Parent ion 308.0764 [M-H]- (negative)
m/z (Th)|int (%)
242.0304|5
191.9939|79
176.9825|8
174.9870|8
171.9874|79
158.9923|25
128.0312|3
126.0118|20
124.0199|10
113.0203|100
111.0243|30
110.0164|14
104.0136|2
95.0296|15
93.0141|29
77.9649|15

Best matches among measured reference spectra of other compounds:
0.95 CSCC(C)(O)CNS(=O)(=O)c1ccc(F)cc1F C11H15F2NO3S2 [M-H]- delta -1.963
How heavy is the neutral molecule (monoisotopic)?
309.0846
Provide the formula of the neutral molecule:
C12H17F2NO4S
Major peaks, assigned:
191.9939 C6H4F2NO2S-, 176.9825 C6H3F2O2S-, 171.9874 C6H3FNO2S-, 158.9923 C6H4FO2S-, 113.0203 C6H3F2-, 95.0296 C6H4F-, 93.0141 C6H2F-, 77.9649 NO2S-
Any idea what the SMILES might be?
N(CC(C)(O)CCOC)S(=O)(=O)c1ccc(F)cc1F
Instrument:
Bruker timsTOF Pro 2
CE:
40 eV
Collision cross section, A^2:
176.6
